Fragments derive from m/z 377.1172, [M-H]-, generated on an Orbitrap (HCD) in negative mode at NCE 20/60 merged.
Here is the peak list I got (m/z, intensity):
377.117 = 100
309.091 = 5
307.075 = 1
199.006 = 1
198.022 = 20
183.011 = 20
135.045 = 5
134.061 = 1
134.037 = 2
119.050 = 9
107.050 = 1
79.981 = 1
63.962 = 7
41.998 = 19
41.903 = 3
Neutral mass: 378.1249. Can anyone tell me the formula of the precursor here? C18H21N2O5S-. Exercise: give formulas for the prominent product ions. 309.091 C14H17N2O4S-; 198.022 C8H8NO3S-; 183.011 C8H7O3S-; 135.045 C8H7O2-; 119.050 C8H7O-; 63.962 O2S-; 41.998 CNO-. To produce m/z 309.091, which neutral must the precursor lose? C4H4O. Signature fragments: 41.998 = cyanate. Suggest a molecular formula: C18H22N2O5S. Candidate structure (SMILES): O=C(NS(=O)(=O)c1ccc2c(c1)CCO2)C1CCN(C(=O)C2CC2)CC1.
